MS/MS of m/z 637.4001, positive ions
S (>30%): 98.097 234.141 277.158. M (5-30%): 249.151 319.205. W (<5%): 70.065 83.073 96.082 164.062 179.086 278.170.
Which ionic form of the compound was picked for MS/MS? [2M+H]+. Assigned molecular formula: C16H23FN6. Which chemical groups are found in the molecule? tertiary amine, aniline nitrogen, benzene ring, piperidine, aryl fluoride. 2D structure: C(C)(C)n1nnnc1-c1ccc(NC2CCN(C)CC2)cc1F. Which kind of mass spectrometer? Bruker timsTOF Pro 2. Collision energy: 60 eV. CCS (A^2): 254.4.
